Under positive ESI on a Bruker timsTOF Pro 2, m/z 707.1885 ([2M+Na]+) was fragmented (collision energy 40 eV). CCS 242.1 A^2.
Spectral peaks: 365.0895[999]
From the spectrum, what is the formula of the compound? C16H14F4N2O2
